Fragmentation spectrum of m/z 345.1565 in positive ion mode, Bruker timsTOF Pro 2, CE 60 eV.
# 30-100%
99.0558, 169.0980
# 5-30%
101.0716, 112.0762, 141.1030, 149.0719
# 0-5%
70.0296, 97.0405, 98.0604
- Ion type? [M+H]+
- Neutral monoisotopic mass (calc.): 344.1485
- Anyone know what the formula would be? C17H20N4O4
- Determine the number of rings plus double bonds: 10
- What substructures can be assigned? amide, lactam, methoxy, benzene ring, piperazine
- Connectivity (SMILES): COc1ccc(-c2noc(CCCC(=O)N3CCNC(=O)C3)n2)cc1
